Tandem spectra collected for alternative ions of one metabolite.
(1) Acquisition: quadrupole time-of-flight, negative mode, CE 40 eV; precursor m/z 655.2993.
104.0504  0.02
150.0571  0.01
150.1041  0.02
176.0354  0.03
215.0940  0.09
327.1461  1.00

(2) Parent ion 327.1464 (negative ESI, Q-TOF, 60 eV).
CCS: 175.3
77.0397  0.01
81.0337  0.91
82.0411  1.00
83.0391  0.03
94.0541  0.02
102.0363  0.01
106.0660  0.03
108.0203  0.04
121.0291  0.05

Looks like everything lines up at 328.1533 from 655.2993 as [2M-H]-, 328.1537 from 327.1464 as [M-H]- neutral.
Q: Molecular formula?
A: C17H20N4O3
Q: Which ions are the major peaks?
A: from the [M-H]- precursor, 121.0291 C7H5O2-, 108.0203 C4H2N3O-, 82.0411 C3H4N3-
Q: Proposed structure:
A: CC(C1CC1)n1cc(NC(=O)NCc2ccc(C(=O)O)cc2)cn1
